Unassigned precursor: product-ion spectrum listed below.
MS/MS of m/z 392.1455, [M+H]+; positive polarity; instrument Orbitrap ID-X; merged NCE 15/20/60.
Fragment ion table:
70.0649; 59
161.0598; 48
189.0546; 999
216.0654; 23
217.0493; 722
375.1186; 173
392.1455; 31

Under [M+H]+, neutral M equals 392.1455 - 1.0073 = 391.1382 Da.
5 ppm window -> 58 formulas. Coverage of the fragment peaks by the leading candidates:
C18H21N3O7 +0.7 ppm, 100%
C11H21N9O5S -1.1 ppm, 100%
C12H22FN9OS2 +2.4 ppm, 100%
Tie-break: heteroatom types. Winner C18H21N3O7 (+0.7 ppm, RDBE 10); runner-up C11H21N9O5S needs more element kinds.
Reading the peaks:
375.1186 C18H19N2O7+, loss of ammonia (H3N)
217.0493 C12H9O4+, loss of C6H13N3O3
189.0546 C11H9O3+, loss of C7H13N3O4
161.0598 C10H9O2+, loss of C8H13N3O5
70.0649 C4H8N+, loss of C14H14N2O7
Identified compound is EiM07-20341; C18H21N3O7; Cc1c(CC(=O)NC(CCCNC(N)=O)C(=O)O)c(=O)oc2cc(O)ccc12
